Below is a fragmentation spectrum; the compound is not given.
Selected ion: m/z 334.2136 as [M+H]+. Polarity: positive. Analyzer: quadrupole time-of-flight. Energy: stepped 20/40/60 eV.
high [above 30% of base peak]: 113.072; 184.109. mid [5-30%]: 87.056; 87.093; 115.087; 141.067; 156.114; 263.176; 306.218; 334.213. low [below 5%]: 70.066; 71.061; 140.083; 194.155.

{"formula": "C18H27N3O3", "smiles": "CC1C(=O)NCCN1C(=O)NCCOc1cccc(C(C)(C)C)c1"}
